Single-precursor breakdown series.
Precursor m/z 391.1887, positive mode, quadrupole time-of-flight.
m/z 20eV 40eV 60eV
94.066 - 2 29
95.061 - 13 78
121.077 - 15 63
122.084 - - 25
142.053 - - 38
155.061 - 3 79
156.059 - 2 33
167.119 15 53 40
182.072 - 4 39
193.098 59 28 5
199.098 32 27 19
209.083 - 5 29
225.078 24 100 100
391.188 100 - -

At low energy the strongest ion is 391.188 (C21H23N6O2+), but at high energy 225.078 (C12H9N4O+) outgrows it.
Adduct: [M+H]+
Formula: C21H22N6O2
Smiles: Cc1cc(NC(=O)C2CCCOC2c2ccnn2C)nn1-c1cccc(C#N)c1
Name: (2R,3R)-N-[1-(3-cyanophenyl)-5-methyl-1H-pyrazol-3-yl]-2-(1-methyl-1H-pyrazol-5-yl)oxane-3-carboxamide
